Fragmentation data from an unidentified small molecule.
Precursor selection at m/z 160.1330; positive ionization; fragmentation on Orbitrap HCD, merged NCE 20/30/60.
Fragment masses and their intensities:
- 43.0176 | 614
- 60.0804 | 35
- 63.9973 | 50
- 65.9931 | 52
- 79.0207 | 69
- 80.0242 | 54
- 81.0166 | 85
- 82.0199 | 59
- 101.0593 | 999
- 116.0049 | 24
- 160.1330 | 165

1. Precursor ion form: [M]+
2. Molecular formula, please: C8H18NO2+
3. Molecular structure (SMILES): CC(=O)OC(C)C[N+](C)(C)C
4. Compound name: CAS-62-51-1
